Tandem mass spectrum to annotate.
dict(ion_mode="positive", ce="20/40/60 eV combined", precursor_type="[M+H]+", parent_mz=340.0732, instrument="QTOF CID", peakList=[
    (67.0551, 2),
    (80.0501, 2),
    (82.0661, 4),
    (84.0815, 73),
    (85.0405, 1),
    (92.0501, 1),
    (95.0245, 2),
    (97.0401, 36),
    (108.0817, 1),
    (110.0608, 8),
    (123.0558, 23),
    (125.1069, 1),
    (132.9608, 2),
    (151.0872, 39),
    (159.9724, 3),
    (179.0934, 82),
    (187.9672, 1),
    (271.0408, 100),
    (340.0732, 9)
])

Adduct [M+H]+ -> M = 340.0732 - 1.0073 = 339.0659 Da
Mass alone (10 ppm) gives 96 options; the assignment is C14H15Cl2N5O, error +1.6 ppm, RDBE 9.
Assigned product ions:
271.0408 C12H13Cl2N2O+, loss of C2H3N3
179.0934 C8H11N4O+, loss of C6H5Cl2N
123.0558 C6H7N2O+, loss of C8H9Cl2N3
97.0401 C4H5N2O+, loss of C10H11Cl2N3
84.0815 C5H10N+, loss of C9H6Cl2N4O; tetrahydropyridinium (piperidine type)
Structural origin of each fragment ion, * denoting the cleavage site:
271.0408 *C1CCCN(C(=O)Nc2cccc(Cl)c2Cl)C1
179.0934 *C(=O)N1CCCC(n2ccnn2)C1
123.0558 *NC(=O)N1CCCC(*)C1
84.0815 *C1CCCN(*)C1
All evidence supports C14H15Cl2N5O with the connectivity N(C(=O)N1CCCC(n2ccnn2)C1)c1cccc(Cl)c1Cl.
